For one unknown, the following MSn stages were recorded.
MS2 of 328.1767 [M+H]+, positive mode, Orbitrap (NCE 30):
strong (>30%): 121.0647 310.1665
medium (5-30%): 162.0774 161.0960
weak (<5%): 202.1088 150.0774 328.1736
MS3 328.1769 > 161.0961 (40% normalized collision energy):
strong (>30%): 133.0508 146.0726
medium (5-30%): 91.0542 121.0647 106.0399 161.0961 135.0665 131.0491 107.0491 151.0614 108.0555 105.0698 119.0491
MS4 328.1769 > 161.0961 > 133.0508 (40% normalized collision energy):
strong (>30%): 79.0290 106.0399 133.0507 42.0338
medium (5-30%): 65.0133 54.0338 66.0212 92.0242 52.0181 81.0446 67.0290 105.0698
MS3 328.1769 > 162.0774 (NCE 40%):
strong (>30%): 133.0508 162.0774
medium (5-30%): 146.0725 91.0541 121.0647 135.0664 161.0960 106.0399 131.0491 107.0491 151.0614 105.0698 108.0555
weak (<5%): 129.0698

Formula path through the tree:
C17H22N5O2+ -(C6H9N5O)-> C11H13O+
C17H22N5O2+ -(C10H14O2)-> C7H8N5+
Formula: C17H21N5O2
Smiles: C(C)(O)(CNc1ncnc2c1ncn2C)Cc1ccc(OC)cc1
